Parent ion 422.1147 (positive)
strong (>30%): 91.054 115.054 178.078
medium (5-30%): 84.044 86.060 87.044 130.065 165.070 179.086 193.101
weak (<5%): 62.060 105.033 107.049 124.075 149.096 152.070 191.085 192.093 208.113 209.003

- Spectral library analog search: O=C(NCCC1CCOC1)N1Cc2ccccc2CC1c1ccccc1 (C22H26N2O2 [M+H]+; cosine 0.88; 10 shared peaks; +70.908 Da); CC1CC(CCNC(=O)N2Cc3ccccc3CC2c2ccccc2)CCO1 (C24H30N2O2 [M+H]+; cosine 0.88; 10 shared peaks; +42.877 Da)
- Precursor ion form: [M+H]+
- MONOISOTOPIC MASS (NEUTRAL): 421.1072
- what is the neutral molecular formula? C20H18F3N3O2S
- What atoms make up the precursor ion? C20H19F3N3O2S+
- Proposed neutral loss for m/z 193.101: C5H6F3N3O2S
- Annotated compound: 2-{[1-methyl-3-(trifluoromethyl)-1H-pyrazol-4-yl]sulfonyl}-4-phenyl-1,2,3,4-tetrahydroisoquinoline
- Identify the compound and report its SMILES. c12ccccc1CN(S(=O)(=O)c1cn(C)nc1C(F)(F)F)CC2c1ccccc1
- MS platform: Orbitrap ID-X
- Which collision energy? NCE 60%
